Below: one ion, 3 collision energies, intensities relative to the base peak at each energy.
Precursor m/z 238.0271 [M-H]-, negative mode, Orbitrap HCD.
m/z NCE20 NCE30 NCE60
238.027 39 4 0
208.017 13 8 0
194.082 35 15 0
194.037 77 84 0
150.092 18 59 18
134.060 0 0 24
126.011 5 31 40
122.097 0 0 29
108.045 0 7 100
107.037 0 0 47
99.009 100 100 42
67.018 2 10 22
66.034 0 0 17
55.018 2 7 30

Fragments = 208.017 C10H7ClNO2-, 194.037 C10H9ClNO-, 134.060 C8H8NO-, 126.011 C6H5ClN-, 99.009 C4H3O3-, 67.018 C4H3O-, 66.034 C4H4N-, 55.018 C3H3O-
Formula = C11H10ClNO3
Smiles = O=C(O)C1CC(=O)N(c2cccc(Cl)c2)C1
Name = 1-(3-chlorophenyl)-5-oxopyrrolidine-3-carboxylic acid
